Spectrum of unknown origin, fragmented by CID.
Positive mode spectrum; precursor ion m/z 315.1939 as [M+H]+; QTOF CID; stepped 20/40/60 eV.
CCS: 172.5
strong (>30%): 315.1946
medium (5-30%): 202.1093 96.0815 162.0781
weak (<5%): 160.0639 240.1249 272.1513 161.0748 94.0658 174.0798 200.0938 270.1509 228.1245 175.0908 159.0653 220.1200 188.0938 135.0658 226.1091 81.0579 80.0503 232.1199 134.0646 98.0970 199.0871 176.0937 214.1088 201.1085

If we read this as [M+H]+, the neutral should be 315.1939 - 1.0073 = 314.1866 Da.
Entry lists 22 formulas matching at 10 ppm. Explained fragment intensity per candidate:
C13H23FN6O2 -0.1 ppm, 81%
C14H27N4O2P -1.7 ppm, 89%
C15H27ClN4O -2.3 ppm, 87%
C16H22N6O +3.5 ppm, 90%
Tied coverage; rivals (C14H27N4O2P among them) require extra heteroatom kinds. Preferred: C16H22N6O, +3.5 ppm, RDBE 9.
Observed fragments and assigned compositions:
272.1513 C14H18N5O+, loss of C2H5N
240.1249 C13H14N5+, loss of C3H9NO
202.1093 C10H12N5+, loss of C6H11NO
162.0781 C7H8N5+, loss of C9H15NO
96.0815 C6H10N+, loss of C10H13N5O
The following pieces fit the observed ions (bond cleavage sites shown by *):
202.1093 *CCN(*)c1ncnc2c1ncn2C1CC1
96.0815 *C1CCN(C)CC1*
So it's CN1CCC2OCCN(c3ncnc4c3ncn4C3CC3)C2C1, which fits C16H22N6O.
